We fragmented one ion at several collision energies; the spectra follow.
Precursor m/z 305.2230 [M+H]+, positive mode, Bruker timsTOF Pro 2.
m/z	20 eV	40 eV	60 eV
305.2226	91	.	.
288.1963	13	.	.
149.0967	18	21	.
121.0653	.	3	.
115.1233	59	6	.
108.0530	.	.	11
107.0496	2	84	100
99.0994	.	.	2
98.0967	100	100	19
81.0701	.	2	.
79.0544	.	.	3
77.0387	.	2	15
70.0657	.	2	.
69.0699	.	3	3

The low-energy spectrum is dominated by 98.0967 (C6H12N+), the high-energy spectrum by 107.0496 (C7H7O+).
Question: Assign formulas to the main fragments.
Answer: 288.1963 C18H26NO2+, 149.0967 C10H13O+, 115.1233 C6H15N2+, 107.0496 C7H7O+, 98.0967 C6H12N+, 77.0387 C6H5+
Question: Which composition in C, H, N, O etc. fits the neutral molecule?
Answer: C18H28N2O2
Question: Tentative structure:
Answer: C1(C)CC(N)CCN1C(=O)CCc1ccc(OCCC)cc1
